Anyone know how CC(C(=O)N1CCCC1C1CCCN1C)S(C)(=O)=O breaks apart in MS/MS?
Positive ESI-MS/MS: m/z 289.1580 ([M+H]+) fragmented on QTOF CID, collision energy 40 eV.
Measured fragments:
{"data": [[79.054, 0.02, "C6H7+"], [82.065, 0.04, "C5H8N+"], [84.081, 1.00, "C5H10N+"], [97.089, 0.04, "C6H11N+"], [110.097, 0.09, "C7H12N+"], [124.113, 0.06, "C8H14N+"], [126.092, 0.06, "C7H12NO+"], [153.139, 0.03, "C9H17N2+"], [155.155, 0.02, "C9H19N2+"], [209.165, 0.03, "C12H21N2O+"], [289.160, 0.04, "C13H25N2O3S+"]]}
Collision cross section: 159.7
